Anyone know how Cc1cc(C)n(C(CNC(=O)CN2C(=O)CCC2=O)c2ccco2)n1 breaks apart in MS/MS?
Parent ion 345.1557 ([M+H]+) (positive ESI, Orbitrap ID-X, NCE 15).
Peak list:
           n           MZ       height          ion
           1      97.0756         0.05      C5H9N2+
           2     110.0596         0.05      C6H8NO+
           3     112.0391         0.02     C5H6NO2+
           4     140.0338         0.08     C6H6NO3+
           5     249.0868         1.00  C12H13N2O4+
           6     345.1546         0.08  C17H21N4O4+
